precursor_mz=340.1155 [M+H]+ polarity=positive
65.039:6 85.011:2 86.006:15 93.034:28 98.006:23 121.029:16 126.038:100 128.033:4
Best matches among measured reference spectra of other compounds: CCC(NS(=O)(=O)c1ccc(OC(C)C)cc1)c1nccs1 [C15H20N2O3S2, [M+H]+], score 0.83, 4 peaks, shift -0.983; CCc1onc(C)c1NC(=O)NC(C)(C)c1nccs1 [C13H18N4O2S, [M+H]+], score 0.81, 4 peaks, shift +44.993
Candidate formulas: C8H18F4N5O3P (-0.3 ppm), C15H21N3O2S2 (+2.1 ppm), C20H18FNOS (-3.2 ppm), C17H19F2NO2S (-6.6 ppm); 71 CHNOPSFCl formulas within 10 ppm
What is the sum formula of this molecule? C15H21N3O2S2
Which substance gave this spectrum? 3-(dimethylamino)-4-methyl-N-[2-(1,3-thiazol-2-yl)propan-2-yl]benzene-1-sulfonamide
Inferred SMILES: Cc1ccc(S(=O)(=O)NC(C)(C)c2nccs2)cc1N(C)C
Which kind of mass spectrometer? Bruker timsTOF Pro 2
CE: 60 eV
Collision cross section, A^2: 180.2
